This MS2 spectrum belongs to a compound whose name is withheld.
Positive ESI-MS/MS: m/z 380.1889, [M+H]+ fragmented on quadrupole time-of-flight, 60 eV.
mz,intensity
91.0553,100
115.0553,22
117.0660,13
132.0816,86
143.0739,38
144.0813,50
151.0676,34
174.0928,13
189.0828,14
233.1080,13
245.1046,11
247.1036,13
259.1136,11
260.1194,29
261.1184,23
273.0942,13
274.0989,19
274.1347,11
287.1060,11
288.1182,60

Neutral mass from [M+H]+: 380.1889 - 1.0073 = 379.1816 Da.
Mass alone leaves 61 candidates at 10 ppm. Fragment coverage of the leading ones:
C20H29NO4S -0.3 ppm, 82%
C18H23F2N5O2 -0.9 ppm, 84%
C13H24ClF2N9 +1.3 ppm, 90%
C21H22FN5O +2.1 ppm, 96%
In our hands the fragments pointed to C21H22FN5O: +2.1 ppm, RDBE 13.
Candidate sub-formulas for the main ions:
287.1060 C18H13N3O+, loss of C3H10FN2
274.0989 C17H12N3O+, loss of C4H11FN2
261.1184 C13H14FN4O+, loss of C8H9N
189.0828 C11H10FN2+, loss of C10H13N3O
174.0928 C11H12NO+, loss of C10H11FN4
151.0676 C8H8FN2+, loss of C13H15N3O
Best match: Cc1ccc(-n2nnc(C(=O)N3CCCN(C)c4ccc(F)cc43)c2C)cc1 [C21H22FN5O]
Some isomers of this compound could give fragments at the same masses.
